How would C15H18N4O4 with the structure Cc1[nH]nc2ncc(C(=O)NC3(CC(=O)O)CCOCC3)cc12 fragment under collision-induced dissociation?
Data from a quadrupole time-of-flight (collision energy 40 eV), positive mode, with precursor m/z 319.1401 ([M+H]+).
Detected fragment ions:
high (30-100%): 177.078 [C8H9N4O+]
mid (5-30%): 132.056 [C7H6N3+], 150.067, 160.051 [C8H6N3O+], 229.109 [C12H13N4O+], 259.120 [C13H15N4O2+], 319.142 [C15H19N4O4+]
low (0-5%): 241.108 [C13H13N4O+]
